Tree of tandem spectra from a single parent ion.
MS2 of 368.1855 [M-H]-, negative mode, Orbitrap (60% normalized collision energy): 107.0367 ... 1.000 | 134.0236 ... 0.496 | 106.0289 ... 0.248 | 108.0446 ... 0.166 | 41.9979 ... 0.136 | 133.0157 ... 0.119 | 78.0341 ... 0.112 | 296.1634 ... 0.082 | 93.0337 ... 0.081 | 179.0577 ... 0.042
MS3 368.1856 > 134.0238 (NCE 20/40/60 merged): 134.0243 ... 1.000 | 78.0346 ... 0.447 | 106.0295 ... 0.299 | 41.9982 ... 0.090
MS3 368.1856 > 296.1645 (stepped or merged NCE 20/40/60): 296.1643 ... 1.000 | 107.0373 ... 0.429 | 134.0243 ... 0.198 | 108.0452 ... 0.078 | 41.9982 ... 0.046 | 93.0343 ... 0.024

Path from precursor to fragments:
C22H26NO4- -(C15H22O2)-> C7H4NO2-
C22H26NO4- -(C3H4O2)-> C19H22NO2-
Anyone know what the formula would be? C22H27NO4. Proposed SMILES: CCOC(=O)c1cc(NC(=O)C(C)c2ccc(CC(C)C)cc2)ccc1O. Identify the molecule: ethyl 2-hydroxy-5-{[2-(4-isobutylphenyl)propanoyl]amino}benzoate.
